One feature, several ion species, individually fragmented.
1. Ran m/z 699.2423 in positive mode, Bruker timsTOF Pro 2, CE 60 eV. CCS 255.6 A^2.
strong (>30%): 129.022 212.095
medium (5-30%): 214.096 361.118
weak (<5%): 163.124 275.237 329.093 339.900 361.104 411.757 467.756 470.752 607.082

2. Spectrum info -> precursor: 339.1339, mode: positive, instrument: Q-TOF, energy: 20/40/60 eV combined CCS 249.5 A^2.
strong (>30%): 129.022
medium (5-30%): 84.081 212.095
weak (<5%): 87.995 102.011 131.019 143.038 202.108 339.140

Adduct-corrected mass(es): 338.1265 from 699.2423 as [2M+Na]+; 338.1266 from 339.1339 as [M+H]+.
Formula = C14H19ClN6O2
Fragments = from the [2M+Na]+ precursor, 212.095 C10H15ClN3+; 129.022 C5H6ClN2+
Smiles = COC(=O)c1cn(C2CCCN(Cc3c(Cl)cnn3C)C2)nn1
